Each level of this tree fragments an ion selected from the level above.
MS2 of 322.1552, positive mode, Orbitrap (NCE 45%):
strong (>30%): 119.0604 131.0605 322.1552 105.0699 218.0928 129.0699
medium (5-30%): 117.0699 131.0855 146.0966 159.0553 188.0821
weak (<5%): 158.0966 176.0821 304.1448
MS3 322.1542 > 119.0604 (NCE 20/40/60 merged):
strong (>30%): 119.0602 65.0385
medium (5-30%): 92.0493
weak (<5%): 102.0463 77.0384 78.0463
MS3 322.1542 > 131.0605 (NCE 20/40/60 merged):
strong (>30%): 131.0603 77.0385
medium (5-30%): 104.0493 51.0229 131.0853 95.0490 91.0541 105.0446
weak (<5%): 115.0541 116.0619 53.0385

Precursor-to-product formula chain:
C19H20N3O2+ -(C12H13NO2)-> C7H7N2+
C19H20N3O2+ -(C11H13NO2)-> C8H7N2+
ADDUCT: [M+H]+
FORMULA: C19H19N3O2
SMILES: c1cccc2ncn(CC(=O)NCC3Cc4ccccc4CO3)c12
